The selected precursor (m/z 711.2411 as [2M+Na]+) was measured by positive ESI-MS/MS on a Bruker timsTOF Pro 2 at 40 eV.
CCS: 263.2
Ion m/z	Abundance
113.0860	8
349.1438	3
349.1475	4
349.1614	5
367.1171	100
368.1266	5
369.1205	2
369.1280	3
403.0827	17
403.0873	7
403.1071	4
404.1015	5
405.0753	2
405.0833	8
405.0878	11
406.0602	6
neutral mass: 344.1273
formula: C20H16N4O2
smiles: c1cccc(-c2cc(NC(=O)c3cc(C)no3)n(-c3ccccc3)n2)c1
